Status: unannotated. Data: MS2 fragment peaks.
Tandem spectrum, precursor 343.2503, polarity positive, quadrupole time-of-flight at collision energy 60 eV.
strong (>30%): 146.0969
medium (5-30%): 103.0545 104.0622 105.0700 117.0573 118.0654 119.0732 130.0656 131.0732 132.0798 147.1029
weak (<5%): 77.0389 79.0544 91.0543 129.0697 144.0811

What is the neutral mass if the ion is [M+H]+? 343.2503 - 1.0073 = 342.2430 Da.
13 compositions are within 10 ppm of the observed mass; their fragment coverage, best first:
C20H30N4O +3.1 ppm, 86%
C13H27FN10 +7.6 ppm, 82%
C17H31FN4O2 -0.2 ppm, 30%
C18H35N2O2P -1.7 ppm, 20%
Since C20H30N4O explains more fragment intensity than any rival, it was chosen (+3.1 ppm, RDBE 8).
Going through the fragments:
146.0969 C10H12N+, loss of C10H19N3O
131.0732 C9H9N+, loss of C11H22N3O
118.0654 C8H8N+, loss of C12H23N3O
105.0700 C8H9+, loss of C12H22N4O
104.0622 C8H8+, loss of C12H23N4O
Assigned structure CC(Nc1ccc(CCN2CCCCC2)cc1)C(=O)N(C)CCC#N; molecular formula C20H30N4O.
Note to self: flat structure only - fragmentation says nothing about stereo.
